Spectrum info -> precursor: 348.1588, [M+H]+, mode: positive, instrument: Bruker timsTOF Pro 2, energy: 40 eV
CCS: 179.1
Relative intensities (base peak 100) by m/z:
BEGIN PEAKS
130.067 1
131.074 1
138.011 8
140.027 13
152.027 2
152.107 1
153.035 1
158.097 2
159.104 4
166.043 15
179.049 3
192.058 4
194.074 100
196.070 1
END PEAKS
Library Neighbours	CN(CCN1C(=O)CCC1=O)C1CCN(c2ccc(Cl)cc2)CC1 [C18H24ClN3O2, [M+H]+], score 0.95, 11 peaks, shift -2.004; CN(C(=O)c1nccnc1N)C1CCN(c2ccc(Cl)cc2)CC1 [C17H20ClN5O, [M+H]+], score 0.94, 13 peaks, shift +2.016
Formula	C17H22ClN5O
Smiles	CN(C(=O)CCn1cncn1)C1CCN(c2ccc(Cl)cc2)CC1
